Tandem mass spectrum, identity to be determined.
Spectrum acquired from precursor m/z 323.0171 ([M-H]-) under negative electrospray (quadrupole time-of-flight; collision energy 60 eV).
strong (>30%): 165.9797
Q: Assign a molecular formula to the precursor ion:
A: C13H11N2O4S2-
Q: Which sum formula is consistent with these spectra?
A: C13H12N2O4S2
Q: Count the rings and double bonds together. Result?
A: 9
Q: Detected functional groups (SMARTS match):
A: carboxylic acid, amide, morpholine, thiophene, thiazole
Q: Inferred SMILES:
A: O=C(O)C1COCCN1C(=O)c1cnc(-c2cccs2)s1
